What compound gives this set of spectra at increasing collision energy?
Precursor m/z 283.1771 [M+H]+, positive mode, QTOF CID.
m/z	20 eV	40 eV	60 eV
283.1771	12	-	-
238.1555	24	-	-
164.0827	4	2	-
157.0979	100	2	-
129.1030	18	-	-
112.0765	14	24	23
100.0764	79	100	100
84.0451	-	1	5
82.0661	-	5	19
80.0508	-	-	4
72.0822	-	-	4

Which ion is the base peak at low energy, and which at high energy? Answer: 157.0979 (C7H13N2O2+) and 100.0764 (C5H10NO+), respectively.
Fragments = 238.1555 C12H20N3O2+, 157.0979 C7H13N2O2+, 129.1030 C6H13N2O+, 112.0765 C6H10NO+, 100.0764 C5H10NO+, 82.0661 C5H8N+
Formula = C13H22N4O3
Smiles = CC1OCCN(Cc2noc(C(C)(C)C)n2)C1C(N)=O
Name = (2R,3S)-4-[(5-tert-butyl-1,2,4-oxadiazol-3-yl)methyl]-2-methylmorpholine-3-carboxamide
